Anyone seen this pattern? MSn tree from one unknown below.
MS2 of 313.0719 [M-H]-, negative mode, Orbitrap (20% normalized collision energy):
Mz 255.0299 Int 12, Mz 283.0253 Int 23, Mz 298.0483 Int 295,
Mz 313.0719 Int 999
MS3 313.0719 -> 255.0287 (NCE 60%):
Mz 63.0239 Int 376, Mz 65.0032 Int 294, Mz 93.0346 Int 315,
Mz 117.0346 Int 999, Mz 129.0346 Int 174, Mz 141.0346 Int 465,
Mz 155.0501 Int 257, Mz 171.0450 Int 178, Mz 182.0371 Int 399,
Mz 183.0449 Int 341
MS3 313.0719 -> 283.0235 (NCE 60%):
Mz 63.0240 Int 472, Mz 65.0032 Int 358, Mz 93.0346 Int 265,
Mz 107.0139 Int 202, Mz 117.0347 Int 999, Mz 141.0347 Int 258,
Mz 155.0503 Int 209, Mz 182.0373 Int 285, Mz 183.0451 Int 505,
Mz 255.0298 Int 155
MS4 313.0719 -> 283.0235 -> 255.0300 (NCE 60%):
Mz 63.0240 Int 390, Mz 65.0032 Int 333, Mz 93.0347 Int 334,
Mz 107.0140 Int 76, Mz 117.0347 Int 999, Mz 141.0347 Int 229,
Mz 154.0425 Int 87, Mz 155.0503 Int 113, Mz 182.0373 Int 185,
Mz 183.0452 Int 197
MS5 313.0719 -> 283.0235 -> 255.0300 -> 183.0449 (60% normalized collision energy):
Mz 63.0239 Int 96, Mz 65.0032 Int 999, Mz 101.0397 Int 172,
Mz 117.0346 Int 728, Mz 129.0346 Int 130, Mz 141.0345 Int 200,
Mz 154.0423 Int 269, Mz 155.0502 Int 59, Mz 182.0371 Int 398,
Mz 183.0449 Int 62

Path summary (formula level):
C17H13O6- -(C3H6O)-> C14H7O5-
C17H13O6- -(C2H6)-> C15H7O6- -(CO)-> C14H7O5-
1. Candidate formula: C17H14O6
2. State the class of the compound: Flavonoids
3. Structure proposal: COc1ccc(-c2oc3cc(O)cc(O)c3c(=O)c2OC)cc1
4. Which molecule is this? Ermanin
5. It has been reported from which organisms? Tanacetum microphyllum, Agnorhiza bolanderi and others
